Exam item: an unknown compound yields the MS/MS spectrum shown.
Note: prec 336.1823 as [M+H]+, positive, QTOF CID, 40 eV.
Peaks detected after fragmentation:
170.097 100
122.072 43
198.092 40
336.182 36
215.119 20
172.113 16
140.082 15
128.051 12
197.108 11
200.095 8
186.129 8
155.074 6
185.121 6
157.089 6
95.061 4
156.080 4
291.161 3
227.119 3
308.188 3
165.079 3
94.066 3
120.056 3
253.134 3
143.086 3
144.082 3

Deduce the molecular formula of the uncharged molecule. C19H21N5O. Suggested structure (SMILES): CC(C)c1cc(C(=O)NC2CCc3ncnn3C2)c2ccccc2n1.
